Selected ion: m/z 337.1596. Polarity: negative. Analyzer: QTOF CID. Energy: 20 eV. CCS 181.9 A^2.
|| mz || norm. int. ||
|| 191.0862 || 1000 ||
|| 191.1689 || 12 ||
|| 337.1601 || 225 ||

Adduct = [M-H]-
Formula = C17H26N2O3S
Fragments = 191.0862 C7H15N2O2S-
Groups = amide, sulfonamide, benzene ring, piperidine
Smiles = CCc1ccc(CC(=O)N2CCCC(CNS(C)(=O)=O)C2)cc1
